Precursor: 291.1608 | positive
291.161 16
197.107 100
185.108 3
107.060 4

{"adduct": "[M+H]+", "candidate_formulas": "C18H18N4 (+1.3 ppm), C14H23FO5 (+2.0 ppm), C8H16F2N10 (+2.7 ppm); 8 CHNOPSFCl formulas within 5 ppm", "formula": "C18H18N4", "precursor_ion": "C18H19N4+", "fragments": "197.107 C13H13N2+, 185.108 C12H13N2+, 107.060 C6H7N2+", "groups": "benzene ring; pyridine", "smiles": "c1ccc(NCc2ccc(CNc3ccccn3)cc2)nc1", "instrument": "Orbitrap ID-X", "collision_energy": "20% (normalized)"}
